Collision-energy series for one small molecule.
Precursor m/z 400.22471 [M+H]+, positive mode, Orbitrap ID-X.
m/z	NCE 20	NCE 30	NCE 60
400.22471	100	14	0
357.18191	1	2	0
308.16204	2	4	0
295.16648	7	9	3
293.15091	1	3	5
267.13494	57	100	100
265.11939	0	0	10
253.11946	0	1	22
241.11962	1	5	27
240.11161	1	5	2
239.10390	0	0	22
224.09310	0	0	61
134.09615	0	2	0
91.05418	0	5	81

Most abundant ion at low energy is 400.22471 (C23H26N7+); at high energy it is 267.13494 (C14H15N6+).
Formula: C23H25N7
Smiles: Cn1ncc2c(Nc3ccccc3)nc(N3CCN(Cc4ccccc4)CC3)nc21
